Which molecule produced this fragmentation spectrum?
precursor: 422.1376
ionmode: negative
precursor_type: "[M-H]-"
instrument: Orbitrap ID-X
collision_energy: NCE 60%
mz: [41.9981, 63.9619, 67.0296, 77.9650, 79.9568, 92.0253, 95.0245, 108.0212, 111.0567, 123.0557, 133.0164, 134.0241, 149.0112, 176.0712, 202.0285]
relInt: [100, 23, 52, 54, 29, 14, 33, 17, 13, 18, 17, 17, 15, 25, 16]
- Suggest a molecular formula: C19H25N3O6S
- What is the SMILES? CCCOc1ccc(C(=O)NS(=O)(=O)c2cnn3c2OCCC3)c(OCCC)c1
